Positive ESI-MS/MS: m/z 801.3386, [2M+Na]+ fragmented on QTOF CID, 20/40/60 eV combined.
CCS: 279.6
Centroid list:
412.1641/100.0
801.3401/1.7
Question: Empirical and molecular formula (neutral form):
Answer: C23H23N3O3
